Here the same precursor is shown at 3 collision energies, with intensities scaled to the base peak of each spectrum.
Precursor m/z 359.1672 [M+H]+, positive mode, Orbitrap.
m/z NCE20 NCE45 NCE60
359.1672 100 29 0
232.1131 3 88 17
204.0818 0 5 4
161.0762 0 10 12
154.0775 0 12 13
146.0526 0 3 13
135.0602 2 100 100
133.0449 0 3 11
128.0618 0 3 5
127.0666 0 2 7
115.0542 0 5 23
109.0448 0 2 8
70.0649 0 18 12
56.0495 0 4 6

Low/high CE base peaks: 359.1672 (C19H21F2N4O+) / 135.0602 (C9H8F+).
Formula	C19H20F2N4O
Smiles	Cc1ncnc(N2CCN(C(=O)C3(c4ccc(F)cc4)CC3)CC2)c1F
